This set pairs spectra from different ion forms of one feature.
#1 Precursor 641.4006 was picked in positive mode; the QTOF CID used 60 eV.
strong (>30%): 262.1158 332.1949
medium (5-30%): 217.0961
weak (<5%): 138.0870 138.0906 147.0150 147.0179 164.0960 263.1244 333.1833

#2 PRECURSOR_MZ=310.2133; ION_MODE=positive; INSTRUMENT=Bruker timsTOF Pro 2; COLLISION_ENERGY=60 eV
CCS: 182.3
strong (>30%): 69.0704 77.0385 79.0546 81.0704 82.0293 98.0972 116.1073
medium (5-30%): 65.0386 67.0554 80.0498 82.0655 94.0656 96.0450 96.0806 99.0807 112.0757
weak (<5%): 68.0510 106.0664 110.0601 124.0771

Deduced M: 309.2057 from 641.4006 as [2M+Na]+; 309.2060 from 310.2133 as [M+H]+.
FORMULA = C16H27N3O3
FRAGMENTS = from the [2M+Na]+ precursor, 332.1949 C16H27N3NaO3+; 262.1158 C11H17N3NaO3+; 217.0961 C12H13N2O2+
SMILES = CCC(CC)c1cc(CNC(=O)N2CCC(CO)CC2)on1
NAME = 4-(hydroxymethyl)-N-{[3-(pentan-3-yl)-1,2-oxazol-5-yl]methyl}piperidine-1-carboxamide
